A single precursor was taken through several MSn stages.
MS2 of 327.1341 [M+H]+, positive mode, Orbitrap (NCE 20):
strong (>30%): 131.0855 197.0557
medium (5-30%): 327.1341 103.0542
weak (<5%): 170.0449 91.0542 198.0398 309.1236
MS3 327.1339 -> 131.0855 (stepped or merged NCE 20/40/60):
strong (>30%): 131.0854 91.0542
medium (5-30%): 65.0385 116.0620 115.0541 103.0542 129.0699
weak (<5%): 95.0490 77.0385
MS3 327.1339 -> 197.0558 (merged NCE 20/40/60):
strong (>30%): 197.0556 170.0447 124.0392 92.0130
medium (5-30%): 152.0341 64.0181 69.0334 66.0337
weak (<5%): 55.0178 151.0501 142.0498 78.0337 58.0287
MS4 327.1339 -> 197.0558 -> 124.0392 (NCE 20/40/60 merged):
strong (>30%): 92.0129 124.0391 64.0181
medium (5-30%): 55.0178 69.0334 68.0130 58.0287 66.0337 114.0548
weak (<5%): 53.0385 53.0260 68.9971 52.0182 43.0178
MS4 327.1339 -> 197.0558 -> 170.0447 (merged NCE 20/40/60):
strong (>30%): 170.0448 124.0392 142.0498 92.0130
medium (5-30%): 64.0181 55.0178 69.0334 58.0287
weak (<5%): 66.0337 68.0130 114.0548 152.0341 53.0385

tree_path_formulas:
C18H19N2O4+ -(C8H8N2O4)-> C10H11+
C18H19N2O4+ -(C10H10)-> C8H9N2O4+ -(C2H3NO2)-> C6H6NO2+
C18H19N2O4+ -(C10H10)-> C8H9N2O4+ -(CHN)-> C7H8NO4+
Elemental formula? C18H18N2O4. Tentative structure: COc1cc(C(=O)O)nc(C(=O)NCC2(c3ccccc3)CC2)c1.
